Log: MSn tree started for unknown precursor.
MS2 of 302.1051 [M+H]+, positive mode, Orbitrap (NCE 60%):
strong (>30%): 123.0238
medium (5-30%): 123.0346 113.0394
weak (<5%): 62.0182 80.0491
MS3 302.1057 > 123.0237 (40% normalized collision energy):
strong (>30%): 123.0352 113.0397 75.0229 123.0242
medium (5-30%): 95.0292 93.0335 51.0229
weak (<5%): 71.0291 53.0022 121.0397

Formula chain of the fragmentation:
C14H13FN5O2+ -(C7H9N5O)-> C7H4FO+
{"formula": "C14H12FN5O2", "smiles": "Cc1nc2nc(NC(=O)c3ccccc3F)[nH]n2c(=O)c1C"}
